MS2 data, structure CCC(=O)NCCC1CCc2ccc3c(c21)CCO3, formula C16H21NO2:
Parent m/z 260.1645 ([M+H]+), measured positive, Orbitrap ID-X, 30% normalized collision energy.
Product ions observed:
      m/e intensity Annotation
=============================
   57.033        10    C3H5O+
  133.065         7    C9H9O+
  159.080        42  C11H11O+
  161.096         9  C11H13O+
  187.112        68  C13H15O+
  204.138       100 C13H18NO+
  260.164         3 C16H22NO2+
